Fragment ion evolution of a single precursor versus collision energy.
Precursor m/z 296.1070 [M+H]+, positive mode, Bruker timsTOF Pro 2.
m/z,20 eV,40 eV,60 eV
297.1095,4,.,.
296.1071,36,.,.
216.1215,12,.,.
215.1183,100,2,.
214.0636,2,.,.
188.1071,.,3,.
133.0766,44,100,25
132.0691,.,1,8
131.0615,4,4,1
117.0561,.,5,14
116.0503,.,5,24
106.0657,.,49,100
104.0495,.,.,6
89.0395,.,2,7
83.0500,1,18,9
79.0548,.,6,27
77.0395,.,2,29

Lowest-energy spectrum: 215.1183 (C13H15N2O+) on top. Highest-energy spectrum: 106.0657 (C7H8N+) on top.
Key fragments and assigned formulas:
215.1183 C13H15N2O+, 133.0766 C8H9N2+, 116.0503 C8H6N+, 106.0657 C7H8N+, 83.0500 C5H7O+, 77.0395 C6H5+
Identify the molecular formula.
C13H17N3O3S
Resolved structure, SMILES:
c12cc(NC(=O)C3CC3C)ccc1CCN2S(N)(=O)=O
